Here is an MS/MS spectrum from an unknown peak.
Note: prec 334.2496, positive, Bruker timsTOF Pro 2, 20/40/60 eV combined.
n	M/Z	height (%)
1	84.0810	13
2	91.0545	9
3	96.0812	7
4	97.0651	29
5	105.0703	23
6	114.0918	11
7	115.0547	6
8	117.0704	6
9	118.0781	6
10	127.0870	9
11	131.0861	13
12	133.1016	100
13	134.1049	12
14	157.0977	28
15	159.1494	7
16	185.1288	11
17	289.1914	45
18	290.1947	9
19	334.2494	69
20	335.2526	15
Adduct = [M+H]+
Neutral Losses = C2H7N (dimethylamine or ethylamine) to 289.1914
Formula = C19H31N3O2
Smiles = c1(C(C)NC(=O)NCC2(N(C)C)CCOCC2)cc(C)ccc1C
